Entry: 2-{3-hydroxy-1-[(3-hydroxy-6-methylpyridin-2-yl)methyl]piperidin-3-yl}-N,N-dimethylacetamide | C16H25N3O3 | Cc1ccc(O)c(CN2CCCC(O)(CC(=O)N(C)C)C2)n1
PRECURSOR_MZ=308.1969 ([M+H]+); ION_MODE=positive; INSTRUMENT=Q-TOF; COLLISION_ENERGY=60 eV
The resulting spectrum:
faint [below 5%]: [112.076	95.049	77.039]
moderate [5-30%]: [124.076	93.058	81.057	80.050	79.055	72.045]
intense [above 30% of base peak]: [122.061	96.081	94.065]
